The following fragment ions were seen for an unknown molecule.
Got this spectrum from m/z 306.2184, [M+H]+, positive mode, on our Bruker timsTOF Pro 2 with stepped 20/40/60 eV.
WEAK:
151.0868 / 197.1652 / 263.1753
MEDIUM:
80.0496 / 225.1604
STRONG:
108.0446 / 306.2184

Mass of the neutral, [M+H]+ basis: 306.2184 - 1.0073 = 305.2111 Da
Mass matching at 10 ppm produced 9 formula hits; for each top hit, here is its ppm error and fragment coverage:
C10H27N9S +0.4 ppm, 16%
C17H27N3O2 +2.6 ppm, 100%
C12H28ClN7 +5.4 ppm, 91%
Formula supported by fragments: C17H27N3O2, +2.6 ppm, RDBE 6.
Identify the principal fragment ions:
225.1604 C12H21N2O2+, loss of C5H7N
108.0446 C6H6NO+, loss of C11H22N2O
80.0496 C5H6N+, loss of C12H22N2O2
Fragment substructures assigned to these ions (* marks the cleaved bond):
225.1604 *C(=O)N1CCN(CC2CC(C)(C)CO2)CC1
108.0446 *C(=O)c1cccn1C
80.0496 *c1cccn1C
Correct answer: Cn1cccc1C(=O)N1CCN(CC2CC(C)(C)CO2)CC1 with formula C17H27N3O2
